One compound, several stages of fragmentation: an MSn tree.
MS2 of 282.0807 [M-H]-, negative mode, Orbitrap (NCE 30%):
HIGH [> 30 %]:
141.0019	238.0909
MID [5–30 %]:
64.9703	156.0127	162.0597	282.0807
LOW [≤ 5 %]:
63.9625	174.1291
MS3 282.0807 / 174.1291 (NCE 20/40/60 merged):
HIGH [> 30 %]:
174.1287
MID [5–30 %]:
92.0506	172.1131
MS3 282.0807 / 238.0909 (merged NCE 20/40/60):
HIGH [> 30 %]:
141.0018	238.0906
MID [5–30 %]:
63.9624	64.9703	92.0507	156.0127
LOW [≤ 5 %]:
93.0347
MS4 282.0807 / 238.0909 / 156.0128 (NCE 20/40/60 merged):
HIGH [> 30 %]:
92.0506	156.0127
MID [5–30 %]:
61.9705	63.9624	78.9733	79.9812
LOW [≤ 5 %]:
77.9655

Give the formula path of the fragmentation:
C13H16NO4S-, minus CO2 gives C12H16NO2S-, minus C6H10 gives C6H6NO2S-
Chemical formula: C13H17NO4S
What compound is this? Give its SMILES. O=C(O)CC1CCCN(S(=O)(=O)c2ccccc2)C1
